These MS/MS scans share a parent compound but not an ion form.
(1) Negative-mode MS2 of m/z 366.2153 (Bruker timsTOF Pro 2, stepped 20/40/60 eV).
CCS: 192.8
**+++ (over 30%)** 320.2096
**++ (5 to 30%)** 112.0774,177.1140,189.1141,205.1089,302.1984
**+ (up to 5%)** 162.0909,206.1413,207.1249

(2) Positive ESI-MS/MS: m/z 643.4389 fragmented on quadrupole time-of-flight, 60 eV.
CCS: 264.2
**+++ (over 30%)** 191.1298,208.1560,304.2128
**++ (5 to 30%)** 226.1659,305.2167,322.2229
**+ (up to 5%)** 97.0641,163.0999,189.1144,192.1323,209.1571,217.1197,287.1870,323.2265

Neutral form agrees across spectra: 321.2171 from 366.2153 as [M+HCOO]-; 321.2158 from 643.4389 as [2M+H]+.
What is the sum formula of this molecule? C16H27N5O2. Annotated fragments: from the [M+HCOO]- precursor, 320.2096 C16H26N5O2-, 302.1984 C16H24N5O-, 205.1089 C10H13N4O-, 189.1141 C10H13N4-, 112.0774 C6H10NO-. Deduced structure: CC1CC(C(=O)NCC2CC(c3nnc(N(C)C)[nH]3)CC2O)C1.
